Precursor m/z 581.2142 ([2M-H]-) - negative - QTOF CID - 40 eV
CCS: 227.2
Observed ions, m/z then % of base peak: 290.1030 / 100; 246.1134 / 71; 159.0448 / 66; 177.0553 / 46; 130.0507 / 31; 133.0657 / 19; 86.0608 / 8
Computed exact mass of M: 291.1107
Precursor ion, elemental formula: C30H33N2O10-
What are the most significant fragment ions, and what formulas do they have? 290.1030 C15H16NO5-; 246.1134 C14H16NO3-; 159.0448 C10H7O2-; 133.0657 C9H9O-; 130.0507 C5H8NO3-
m/z 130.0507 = C5H8NO3-
Which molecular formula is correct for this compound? C15H17NO5
What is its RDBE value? 8
Functional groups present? carboxylic acid, amide, benzene ring, morpholine
What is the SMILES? O=C(O)C1COCCN1C(=O)C1COc2ccccc2C1
